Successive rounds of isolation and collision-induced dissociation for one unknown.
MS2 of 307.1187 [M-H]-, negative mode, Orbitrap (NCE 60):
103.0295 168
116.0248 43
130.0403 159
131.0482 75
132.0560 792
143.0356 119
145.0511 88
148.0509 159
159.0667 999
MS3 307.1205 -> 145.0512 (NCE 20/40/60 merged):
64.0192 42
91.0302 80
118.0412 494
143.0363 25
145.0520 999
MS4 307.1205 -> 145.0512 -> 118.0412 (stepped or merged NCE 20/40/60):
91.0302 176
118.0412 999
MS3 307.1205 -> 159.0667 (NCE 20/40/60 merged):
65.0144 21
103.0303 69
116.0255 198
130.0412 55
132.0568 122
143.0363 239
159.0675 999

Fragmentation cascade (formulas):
C17H15N4O2- -(C10H10O2)-> C7H5N4- -(CHN)-> C6H4N3-
C17H15N4O2- -(C9H8O2)-> C8H7N4-
Formula	C17H16N4O2
Smiles	OC(CNc1ncnc2ncccc12)c1ccc2c(c1)CCO2
